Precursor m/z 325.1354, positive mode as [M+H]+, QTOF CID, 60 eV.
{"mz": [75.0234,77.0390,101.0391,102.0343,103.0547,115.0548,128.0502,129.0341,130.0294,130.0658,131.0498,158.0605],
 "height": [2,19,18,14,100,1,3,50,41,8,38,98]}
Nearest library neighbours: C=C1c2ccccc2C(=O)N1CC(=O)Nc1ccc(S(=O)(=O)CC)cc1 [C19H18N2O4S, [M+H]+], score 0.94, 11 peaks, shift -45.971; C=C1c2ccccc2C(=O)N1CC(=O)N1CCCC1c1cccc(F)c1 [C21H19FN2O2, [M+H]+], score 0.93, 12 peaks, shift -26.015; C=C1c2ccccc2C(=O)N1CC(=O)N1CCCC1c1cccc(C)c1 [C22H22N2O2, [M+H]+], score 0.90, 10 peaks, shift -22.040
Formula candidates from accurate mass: C19H17FN2O2 (+2.2 ppm), C11H22ClFN6S (-5.5 ppm), C10H21ClN6O4 (-9.7 ppm); 50 CHNOPSFCl formulas within 10 ppm
Molecular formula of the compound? C19H17FN2O2
Mass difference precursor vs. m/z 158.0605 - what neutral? C9H10FNO
List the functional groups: amide; lactam; benzene ring; aryl fluoride
Structure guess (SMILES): C=C1c2ccccc2C(=O)N1CC(=O)NCCc1cccc(F)c1
